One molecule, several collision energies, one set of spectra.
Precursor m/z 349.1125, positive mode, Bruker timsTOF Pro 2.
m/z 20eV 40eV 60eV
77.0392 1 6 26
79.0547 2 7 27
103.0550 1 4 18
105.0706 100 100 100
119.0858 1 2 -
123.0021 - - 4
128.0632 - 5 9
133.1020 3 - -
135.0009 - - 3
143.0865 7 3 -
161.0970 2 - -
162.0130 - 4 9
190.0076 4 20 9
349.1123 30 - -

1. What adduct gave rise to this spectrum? [M+H]+
2. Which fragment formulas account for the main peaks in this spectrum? 190.0076 C8H4N3OS+, 105.0706 C8H9+, 103.0550 C8H7+, 79.0547 C6H7+, 77.0392 C6H5+
3. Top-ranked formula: C19H16N4OS
4. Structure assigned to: N-[(4-methylphenyl)methyl]-N-(prop-2-yn-1-yl)-2-(pyrazin-2-yl)-1,3-thiazole-4-carboxamide
5. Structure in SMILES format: C#CCN(Cc1ccc(C)cc1)C(=O)c1csc(-c2cnccn2)n1
